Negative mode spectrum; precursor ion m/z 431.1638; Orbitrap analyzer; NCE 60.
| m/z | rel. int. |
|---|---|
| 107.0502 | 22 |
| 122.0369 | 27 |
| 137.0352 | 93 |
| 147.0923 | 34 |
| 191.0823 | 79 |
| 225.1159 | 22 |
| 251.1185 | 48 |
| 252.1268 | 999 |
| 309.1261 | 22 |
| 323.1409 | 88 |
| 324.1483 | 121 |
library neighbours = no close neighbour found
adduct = [M-H]-
neutral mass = 432.1719
formula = C22H28N2O5S
groups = amide, methoxy, aniline nitrogen, sulfonamide, benzene ring
smiles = CCCOc1ccc(S(=O)(=O)Nc2ccc3c(c2)N(C(=O)COC)CCC3)cc1C
